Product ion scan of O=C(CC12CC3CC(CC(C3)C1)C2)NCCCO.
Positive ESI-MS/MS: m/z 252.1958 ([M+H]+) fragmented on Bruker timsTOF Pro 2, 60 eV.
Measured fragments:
135.1173 100
107.0859 39
105.0704 8
93.0702 64
91.0543 26
81.0700 20
79.0543 51
77.0386 41
